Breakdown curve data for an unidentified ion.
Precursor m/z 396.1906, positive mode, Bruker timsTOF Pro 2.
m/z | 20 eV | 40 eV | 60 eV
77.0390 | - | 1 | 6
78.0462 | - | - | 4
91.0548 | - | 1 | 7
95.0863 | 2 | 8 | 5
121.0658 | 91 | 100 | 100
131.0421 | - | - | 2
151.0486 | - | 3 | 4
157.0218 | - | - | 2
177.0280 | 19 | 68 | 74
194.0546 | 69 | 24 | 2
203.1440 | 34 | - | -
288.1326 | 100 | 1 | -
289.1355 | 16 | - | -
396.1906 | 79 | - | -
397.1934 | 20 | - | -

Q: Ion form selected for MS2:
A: [M+H]+
Q: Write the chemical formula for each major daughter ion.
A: 288.1326 C13H17F3N3O+, 194.0546 C6H7F3N3O+, 177.0280 C6H4F3N2O+
Q: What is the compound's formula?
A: C20H24F3N3O2
Q: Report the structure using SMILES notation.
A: c1c(C(=O)NCC2(c3ccc(OC)cc3)CCCCC2)cnn1CC(F)(F)F
